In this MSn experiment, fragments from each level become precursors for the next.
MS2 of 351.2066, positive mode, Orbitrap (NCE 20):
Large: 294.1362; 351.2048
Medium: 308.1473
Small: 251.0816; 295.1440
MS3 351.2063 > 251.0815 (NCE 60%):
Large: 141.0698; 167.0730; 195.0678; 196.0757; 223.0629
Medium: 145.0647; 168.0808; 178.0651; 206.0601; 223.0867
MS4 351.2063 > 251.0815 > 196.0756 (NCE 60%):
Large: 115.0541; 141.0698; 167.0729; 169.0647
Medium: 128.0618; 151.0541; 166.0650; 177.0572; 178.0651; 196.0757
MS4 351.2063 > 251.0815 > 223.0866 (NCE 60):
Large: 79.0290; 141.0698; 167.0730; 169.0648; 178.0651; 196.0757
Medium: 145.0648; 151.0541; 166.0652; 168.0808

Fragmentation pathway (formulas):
C22H27N2O2+ -(C7H16)-> C15H11N2O2+ -(C2HNO)-> C13H10NO+
C22H27N2O2+ -(C7H16)-> C15H11N2O2+ -(CO)-> C14H11N2O+
By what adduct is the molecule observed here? [M+H]+. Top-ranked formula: C22H26N2O2. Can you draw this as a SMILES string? c12ccccc1C(=O)c1c(NCCCC)ccc(NCCCC)c1C2=O. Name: Solvent blue 35.
